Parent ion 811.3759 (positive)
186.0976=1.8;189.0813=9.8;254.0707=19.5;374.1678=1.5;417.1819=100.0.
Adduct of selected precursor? [2M+Na]+. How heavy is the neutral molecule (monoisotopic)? 394.1917. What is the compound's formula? C21H23FN6O. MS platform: Bruker timsTOF Pro 2. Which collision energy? 60 eV. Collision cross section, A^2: 285.0.
